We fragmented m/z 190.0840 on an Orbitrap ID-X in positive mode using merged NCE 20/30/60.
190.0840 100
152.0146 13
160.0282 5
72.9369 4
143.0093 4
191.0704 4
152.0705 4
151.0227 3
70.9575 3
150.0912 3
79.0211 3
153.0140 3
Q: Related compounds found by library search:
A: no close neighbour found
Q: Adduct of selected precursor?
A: [M+Na]+
Q: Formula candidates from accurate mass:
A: C9H13NO2 (+0.9 ppm)
Q: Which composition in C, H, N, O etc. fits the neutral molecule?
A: C9H13NO2
Q: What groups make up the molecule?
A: ketone
Q: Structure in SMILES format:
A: C1(C)CC(=O)C(C(C)=O)=C(C)N1
